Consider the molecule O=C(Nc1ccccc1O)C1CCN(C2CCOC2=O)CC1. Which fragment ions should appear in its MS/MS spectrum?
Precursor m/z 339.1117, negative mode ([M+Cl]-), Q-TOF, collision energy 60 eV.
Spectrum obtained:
s above 30% of base peak | 108.0457 [C6H6NO-]
m 5-30% | 107.0382 118.0301 [C7H4NO-]
w below 5% | 93.0359 [C6H5O-] 120.0484 201.1052
Ion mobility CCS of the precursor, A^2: 247.6
